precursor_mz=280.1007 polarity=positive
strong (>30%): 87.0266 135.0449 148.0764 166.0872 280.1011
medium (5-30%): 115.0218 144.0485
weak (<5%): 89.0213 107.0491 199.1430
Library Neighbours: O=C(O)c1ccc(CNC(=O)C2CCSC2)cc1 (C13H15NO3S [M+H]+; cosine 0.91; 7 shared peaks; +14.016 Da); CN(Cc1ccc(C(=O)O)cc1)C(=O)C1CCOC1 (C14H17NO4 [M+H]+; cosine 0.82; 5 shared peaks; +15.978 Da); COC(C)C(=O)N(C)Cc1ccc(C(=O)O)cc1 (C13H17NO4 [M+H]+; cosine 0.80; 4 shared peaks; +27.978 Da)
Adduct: [M+H]+
Candidate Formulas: C12H11F2N5O (+0.9 ppm), C14H17NO3S (+1.8 ppm), C15H10FN5 (+5.0 ppm), C11H15F2NO5 (+5.7 ppm), C7H14FN7O2S (+7.4 ppm); 24 CHNOPSFCl formulas within 10 ppm
Formula: C14H17NO3S
Precursor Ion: C14H18NO3S+
Rdbe: 7
Groups: carboxylic acid, amide, thioether, benzene ring
Smiles: CN(Cc1ccc(C(=O)O)cc1)C(=O)C1CCSC1
Instrument: Bruker timsTOF Pro 2
Collision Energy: 20 eV
Ccs: 165.7
